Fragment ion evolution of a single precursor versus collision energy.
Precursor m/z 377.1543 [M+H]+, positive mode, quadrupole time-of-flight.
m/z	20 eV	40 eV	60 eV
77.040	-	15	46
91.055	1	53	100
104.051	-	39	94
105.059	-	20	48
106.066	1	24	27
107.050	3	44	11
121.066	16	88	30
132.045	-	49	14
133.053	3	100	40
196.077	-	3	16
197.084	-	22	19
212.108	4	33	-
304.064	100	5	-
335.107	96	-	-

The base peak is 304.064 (C15H14NO4S+) when the collision energy is low and 91.055 (C7H7+) when it is high.
What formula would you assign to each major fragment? 335.107 C16H19N2O4S+, 304.064 C15H14NO4S+, 212.108 C14H14NO+, 196.077 C13H10NO+, 133.053 C8H7NO+, 132.045 C8H6NO+, 121.066 C8H9O+, 107.050 C7H7O+. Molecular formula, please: C19H24N2O4S. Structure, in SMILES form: c1(C)ccccc1OCC(=O)Nc1ccc(S(=O)(=O)N(C)C(C)C)cc1.
